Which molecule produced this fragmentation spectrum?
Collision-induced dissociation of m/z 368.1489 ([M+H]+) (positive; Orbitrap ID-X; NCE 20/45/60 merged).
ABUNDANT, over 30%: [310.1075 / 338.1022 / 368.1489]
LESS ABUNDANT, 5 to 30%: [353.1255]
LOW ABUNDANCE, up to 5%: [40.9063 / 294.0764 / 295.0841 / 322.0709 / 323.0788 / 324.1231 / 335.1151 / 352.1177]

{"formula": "C21H21NO5", "name": "Oxypalmatine", "smiles": "COc1cc2c(cc1OC)-c1cc3ccc(OC)c(OC)c3c(=O)n1CC2"}
